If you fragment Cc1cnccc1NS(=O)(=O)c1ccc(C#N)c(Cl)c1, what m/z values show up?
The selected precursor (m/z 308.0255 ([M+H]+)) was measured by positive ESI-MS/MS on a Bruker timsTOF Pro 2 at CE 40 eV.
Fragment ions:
79.0420=0.023 (C5H5N+)
80.0498=0.118 (C5H6N+)
81.0578=0.077
93.0451=0.021 (C5H5N2+)
107.0607=0.111 (C6H7N2+)
108.0685=1.000 (C6H8N2+)
